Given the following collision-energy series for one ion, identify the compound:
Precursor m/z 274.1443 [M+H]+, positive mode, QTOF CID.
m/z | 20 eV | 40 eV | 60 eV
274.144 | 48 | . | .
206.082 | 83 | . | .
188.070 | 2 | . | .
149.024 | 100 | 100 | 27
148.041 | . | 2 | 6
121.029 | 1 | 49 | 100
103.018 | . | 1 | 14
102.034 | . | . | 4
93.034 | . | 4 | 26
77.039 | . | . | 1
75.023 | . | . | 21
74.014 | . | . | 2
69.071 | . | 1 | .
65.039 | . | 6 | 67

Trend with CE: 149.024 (C8H5O3+) dominant early, 121.029 (C7H5O2+) dominant late.
Fragments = 206.082 C11H12NO3+, 149.024 C8H5O3+, 121.029 C7H5O2+, 103.018 C7H3O+, 93.034 C6H5O+, 75.023 C6H3+, 65.039 C5H5+
Formula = C16H19NO3
Smiles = C=CCN(C(=O)c1cccc(C(=O)O)c1)C1CCCC1
Name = 3-[cyclopentyl(prop-2-en-1-yl)carbamoyl]benzoic acid
